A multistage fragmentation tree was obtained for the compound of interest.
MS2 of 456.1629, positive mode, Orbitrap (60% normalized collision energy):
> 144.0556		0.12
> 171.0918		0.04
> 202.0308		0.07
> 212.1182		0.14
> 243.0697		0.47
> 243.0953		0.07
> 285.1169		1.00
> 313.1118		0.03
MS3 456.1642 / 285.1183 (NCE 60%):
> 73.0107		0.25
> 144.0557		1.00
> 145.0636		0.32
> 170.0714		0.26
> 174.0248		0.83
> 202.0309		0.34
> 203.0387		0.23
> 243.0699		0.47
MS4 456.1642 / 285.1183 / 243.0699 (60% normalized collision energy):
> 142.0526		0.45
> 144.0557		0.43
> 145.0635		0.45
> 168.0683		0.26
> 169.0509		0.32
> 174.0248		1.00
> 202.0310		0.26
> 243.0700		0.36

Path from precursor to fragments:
C21H26N7OS2+, minus C6H9N3OS gives C15H17N4S+, minus C3H6 gives C12H11N4S+
Q: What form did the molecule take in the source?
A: [M+H]+
Q: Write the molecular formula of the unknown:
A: C21H25N7OS2
Q: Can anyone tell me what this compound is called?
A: N-(5-propyl-1,3,4-thiadiazol-2-yl)-2-[(5-propyl-5H-[1,2,4]triazino[5,6-b]indol-3-yl)sulfanyl]butanamide
Q: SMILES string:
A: CCCc1nnc(NC(=O)C(CC)Sc2nnc3c4ccccc4n(CCC)c3n2)s1
